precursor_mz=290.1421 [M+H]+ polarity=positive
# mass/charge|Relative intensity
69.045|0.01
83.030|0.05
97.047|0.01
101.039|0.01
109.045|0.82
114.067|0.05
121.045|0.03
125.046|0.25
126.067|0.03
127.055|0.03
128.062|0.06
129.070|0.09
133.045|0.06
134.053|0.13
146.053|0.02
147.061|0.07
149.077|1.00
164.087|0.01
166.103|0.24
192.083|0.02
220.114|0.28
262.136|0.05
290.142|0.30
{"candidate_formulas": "C11H17F2N5O2 (-0.7 ppm), C14H16FN5O (+3.2 ppm), C17H15N5 (+7.2 ppm), C9H16F5N5 (+7.7 ppm), C11H20FN5OS (-8.4 ppm); 20 CHNOPSFCl formulas within 10 ppm", "formula": "C14H16FN5O", "fragments": "220.114 C13H15FNO+, 149.077 C10H10F+, 109.045 C7H6F+", "diagnostic_ions": "109.045 = fluorobenzyl", "groups": "amide, benzene ring, pyrrolidine, aryl fluoride", "smiles": "c1ccc(C2CCCN2C(=O)CCc2nn[nH]n2)cc1F", "instrument": "Bruker timsTOF Pro 2", "collision_energy": "20/40/60 eV combined", "ccs": "166.8"}
